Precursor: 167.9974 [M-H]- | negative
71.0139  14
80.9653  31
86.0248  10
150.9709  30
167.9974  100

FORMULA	C3H7NO5S
CLASS	Organic acids and derivatives / Carboxylic acids and derivatives
GROUPS	carboxylic acid, primary amine, sulfonic acid
SMILES	C(=O)(O)C(N)CS(=O)(=O)O
NAME	L-Cysteic acid
REPORTED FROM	Homo sapiens
INSTRUMENT	Orbitrap ID-X
COLLISION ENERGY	20% (normalized)
